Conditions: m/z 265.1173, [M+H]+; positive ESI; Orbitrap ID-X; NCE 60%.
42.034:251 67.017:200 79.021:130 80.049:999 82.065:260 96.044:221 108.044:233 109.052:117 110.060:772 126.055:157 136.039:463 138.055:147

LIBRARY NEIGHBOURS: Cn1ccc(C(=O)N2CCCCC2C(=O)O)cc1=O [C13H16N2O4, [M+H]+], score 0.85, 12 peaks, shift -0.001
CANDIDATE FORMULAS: C7H17N6O3P (+0.2 ppm), C8H17ClN6O2 (-0.5 ppm), C14H17FN2S (+1.4 ppm), C13H16N2O4 (-3.7 ppm); 8 CHNOPSFCl formulas within 5 ppm
FORMULA: C13H16N2O4
FRAGMENTS: 136.039 C7H6NO2+, 110.060 C6H8NO+, 80.049 C5H6N+
SMILES: Cn1ccc(C(=O)N2CCC(C(=O)O)CC2)cc1=O
